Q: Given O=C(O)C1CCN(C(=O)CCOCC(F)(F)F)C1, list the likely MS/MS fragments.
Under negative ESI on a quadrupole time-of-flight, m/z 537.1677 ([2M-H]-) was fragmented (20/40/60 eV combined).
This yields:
mass/charge	Height	Ion
79.002	11
99.006	4	C2H2F3O-
99.008	4	C4H3O3-
114.053	5
114.057	4	C5H8NO2-
124.075	11	C7H10NO-
124.078	4
126.021	2
168.067	73	C8H10NO3-
268.080	100	C10H13F3NO4-
CCS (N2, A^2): 216.9
